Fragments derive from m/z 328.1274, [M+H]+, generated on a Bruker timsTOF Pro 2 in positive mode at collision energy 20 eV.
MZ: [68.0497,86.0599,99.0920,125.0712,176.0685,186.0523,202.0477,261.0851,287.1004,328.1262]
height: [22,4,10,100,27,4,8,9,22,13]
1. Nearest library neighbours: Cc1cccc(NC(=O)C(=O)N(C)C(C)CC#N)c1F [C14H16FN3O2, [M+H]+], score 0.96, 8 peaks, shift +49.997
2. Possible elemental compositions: C7H18ClF4N7O (+1.1 ppm), C15H16F3N3O2 (+2.0 ppm), C13H21N5OS2 (+4.2 ppm), C18H13N7 (-9.5 ppm); 51 CHNOPSFCl formulas within 10 ppm
3. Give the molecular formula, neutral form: C15H16F3N3O2
4. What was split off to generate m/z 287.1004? C2H3N
5. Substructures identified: amide, nitrile, benzene ring, trifluoromethyl
6. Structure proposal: CN(C(=O)C(=O)Nc1cccc(CC(F)(F)F)c1)C(C)CC#N
